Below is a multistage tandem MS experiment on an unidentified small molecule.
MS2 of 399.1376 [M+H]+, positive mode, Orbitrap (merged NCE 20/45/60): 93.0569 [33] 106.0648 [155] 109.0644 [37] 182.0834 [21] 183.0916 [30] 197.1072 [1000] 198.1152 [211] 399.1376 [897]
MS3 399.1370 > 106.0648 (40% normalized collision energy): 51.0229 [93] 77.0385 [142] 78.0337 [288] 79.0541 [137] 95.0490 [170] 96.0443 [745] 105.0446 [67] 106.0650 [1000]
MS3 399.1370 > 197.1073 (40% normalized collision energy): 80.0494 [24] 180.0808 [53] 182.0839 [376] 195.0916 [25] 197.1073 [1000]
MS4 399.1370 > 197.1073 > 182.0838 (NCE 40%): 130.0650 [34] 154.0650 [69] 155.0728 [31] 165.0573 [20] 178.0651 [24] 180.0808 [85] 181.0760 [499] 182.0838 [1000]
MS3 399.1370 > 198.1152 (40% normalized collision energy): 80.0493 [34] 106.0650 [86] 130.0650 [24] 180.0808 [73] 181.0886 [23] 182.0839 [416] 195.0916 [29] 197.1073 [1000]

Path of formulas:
C21H23N2O4S+ -(C14H15NO4S)-> C7H8N+
C21H23N2O4S+ -(C8H10O4S)-> C13H13N2+ -(CH3)-> C12H10N2+
formula	C21H22N2O4S
name	2,5-dimethoxy-N-[3-(2-pyridin-2-ylethyl)phenyl]benzenesulfonamide
smiles	COc1ccc(OC)c(S(=O)(=O)Nc2cccc(CCc3ccccn3)c2)c1
